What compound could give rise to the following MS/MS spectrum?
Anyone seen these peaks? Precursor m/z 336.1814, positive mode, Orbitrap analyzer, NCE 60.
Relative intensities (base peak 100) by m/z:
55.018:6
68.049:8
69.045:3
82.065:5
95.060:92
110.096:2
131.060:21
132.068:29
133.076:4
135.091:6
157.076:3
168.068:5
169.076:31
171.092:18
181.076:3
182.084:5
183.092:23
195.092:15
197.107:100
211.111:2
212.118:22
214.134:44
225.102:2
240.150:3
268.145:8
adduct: [M+H]+
neutral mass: 335.1746
precursor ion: C19H22N5O+
fragments: 214.134 C13H16N3+, 197.107 C13H13N2+, 95.060 C5H7N2+
formula: C19H21N5O
rdbe: 12
groups: amide, pyridine, piperidine, pyrazole
smiles: CC(C(=O)N1CCC(c2ccc3cccnc3n2)CC1)n1cccn1
